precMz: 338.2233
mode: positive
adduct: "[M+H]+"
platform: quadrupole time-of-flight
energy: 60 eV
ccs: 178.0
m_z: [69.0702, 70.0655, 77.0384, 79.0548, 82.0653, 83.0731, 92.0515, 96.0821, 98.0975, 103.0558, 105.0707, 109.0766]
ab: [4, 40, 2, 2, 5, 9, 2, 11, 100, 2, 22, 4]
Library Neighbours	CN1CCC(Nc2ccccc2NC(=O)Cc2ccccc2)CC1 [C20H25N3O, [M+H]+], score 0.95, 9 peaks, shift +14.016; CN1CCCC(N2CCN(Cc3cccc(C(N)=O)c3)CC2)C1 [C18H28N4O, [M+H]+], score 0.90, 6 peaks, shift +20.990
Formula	C21H27N3O
Fragments	109.0766 C6H9N2+, 105.0707 C8H9+, 98.0975 C6H12N+, 96.0821 C6H10N+, 83.0731 C5H9N+, 82.0653 C5H8N+, 70.0655 C4H8N+, 69.0702 C5H9+
Rdbe	10
Groups	amide; tertiary amine; aniline nitrogen; benzene ring; piperidine
Name	2-(4-methylphenyl)-N-{2-[(1-methylpiperidin-4-yl)amino]phenyl}acetamide
Smiles	N1(C)CCC(Nc2ccccc2NC(=O)Cc2ccc(C)cc2)CC1
